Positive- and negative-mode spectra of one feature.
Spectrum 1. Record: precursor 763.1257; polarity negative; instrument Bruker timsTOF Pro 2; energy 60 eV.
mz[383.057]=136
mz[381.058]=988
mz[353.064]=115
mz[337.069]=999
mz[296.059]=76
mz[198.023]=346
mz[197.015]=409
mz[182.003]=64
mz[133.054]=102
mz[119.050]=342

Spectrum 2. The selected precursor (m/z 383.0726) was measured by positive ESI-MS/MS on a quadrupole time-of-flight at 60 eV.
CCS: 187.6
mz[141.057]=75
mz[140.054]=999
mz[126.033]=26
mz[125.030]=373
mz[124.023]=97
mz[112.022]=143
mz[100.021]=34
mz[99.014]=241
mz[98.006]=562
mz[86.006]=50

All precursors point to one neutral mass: 382.0665 from 763.1257 as [2M-H]-, 382.0653 from 383.0726 as [M+H]+.
{"formula": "C16H18N2O5S2", "fragments": "from the [M+H]+ precursor, 140.054 C7H10NS+, 125.030 C6H7NS+, 124.023 C6H6NS+, 112.022 C5H6NS+, 86.006 C3H4NS+", "smiles": "CCC(C)(NS(=O)(=O)c1ccc2c(c1)CC(C(=O)O)O2)c1nccs1"}
